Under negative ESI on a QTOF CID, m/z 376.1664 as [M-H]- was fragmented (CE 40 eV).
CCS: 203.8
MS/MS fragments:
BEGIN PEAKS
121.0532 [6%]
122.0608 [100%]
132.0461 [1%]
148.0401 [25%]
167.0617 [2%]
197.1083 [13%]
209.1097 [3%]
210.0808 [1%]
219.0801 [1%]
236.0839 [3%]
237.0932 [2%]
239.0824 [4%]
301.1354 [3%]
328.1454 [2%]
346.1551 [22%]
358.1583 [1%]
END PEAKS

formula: C22H23N3O3
groups: amide; phenol; benzene ring; pyrazole
smiles: Cc1ccc(NC(=O)C2CCOC2c2cnn(Cc3ccccc3)c2)c(O)c1
